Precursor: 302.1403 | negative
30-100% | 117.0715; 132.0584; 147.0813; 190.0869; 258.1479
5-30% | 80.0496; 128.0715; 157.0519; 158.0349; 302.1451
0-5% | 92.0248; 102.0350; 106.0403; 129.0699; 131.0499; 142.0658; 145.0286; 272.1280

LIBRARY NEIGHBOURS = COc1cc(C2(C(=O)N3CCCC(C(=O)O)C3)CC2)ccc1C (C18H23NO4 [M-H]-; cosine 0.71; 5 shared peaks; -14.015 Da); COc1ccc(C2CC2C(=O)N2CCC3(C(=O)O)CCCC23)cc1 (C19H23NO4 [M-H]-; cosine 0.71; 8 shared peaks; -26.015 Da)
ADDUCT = [M-H]-
FORMULA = C17H21NO4
PRECURSOR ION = C17H20NO4-
SMILES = COc1cccc(C2CC2C(=O)N2CCC(C)(C(=O)O)C2)c1
INSTRUMENT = Bruker timsTOF Pro 2
COLLISION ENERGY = 40 eV
CCS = 171.9
